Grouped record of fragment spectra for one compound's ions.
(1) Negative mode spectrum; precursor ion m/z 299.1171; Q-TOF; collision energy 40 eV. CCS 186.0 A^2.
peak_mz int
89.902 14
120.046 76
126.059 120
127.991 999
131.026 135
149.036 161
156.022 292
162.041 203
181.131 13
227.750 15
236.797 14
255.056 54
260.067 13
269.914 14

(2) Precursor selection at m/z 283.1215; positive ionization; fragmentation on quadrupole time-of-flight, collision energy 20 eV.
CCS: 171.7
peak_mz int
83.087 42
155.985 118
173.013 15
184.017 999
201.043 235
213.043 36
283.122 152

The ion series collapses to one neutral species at 300.1244 from 299.1171 as [M-H]-; 300.1248 from 283.1215 as [M+H-H2O]+.
FORMULA	C14H21ClN2O3
FRAGMENTS	from the [M-H]- precursor, 255.056 C11H12ClN2O3-, 156.022 C7H7ClNO-, 149.036 C7H5N2O2-, 127.991 C5H3ClNO-, 120.046 C7H6NO-
SMILES	CCOc1ncc(C(=O)NCC(C)(O)C(C)C)cc1Cl
